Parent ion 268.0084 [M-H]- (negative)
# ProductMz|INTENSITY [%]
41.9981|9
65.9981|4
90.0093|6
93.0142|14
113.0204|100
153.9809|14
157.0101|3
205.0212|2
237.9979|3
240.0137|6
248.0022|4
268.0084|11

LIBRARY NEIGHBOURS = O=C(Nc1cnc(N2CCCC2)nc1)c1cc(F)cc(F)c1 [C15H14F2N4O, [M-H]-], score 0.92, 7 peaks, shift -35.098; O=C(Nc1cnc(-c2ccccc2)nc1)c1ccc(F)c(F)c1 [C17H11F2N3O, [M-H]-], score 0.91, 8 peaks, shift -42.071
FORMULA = C11H6ClF2N3O
PRECURSOR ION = C11H5ClF2N3O-
FRAGMENTS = 153.9809 C5HClN3O-, 113.0204 C6H3F2-, 93.0142 C6H2F-
SMILES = c1nc(Cl)ncc1NC(=O)c1ccc(F)c(F)c1
INSTRUMENT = Orbitrap ID-X
COLLISION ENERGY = NCE 45%
